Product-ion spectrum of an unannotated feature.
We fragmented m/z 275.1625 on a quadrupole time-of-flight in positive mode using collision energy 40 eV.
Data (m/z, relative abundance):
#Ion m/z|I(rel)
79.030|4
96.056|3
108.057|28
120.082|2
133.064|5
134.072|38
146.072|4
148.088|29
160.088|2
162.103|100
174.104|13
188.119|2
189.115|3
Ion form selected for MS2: [M+H]+
Proposed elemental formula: C13H18N6O
Functional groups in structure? methoxy, piperidine, pyrimidine
Enter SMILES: COCc1n[nH]c(C2CCCCN2c2ncccn2)n1
Identify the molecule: 2-{2-[3-(methoxymethyl)-1H-1,2,4-triazol-5-yl]piperidin-1-yl}pyrimidine
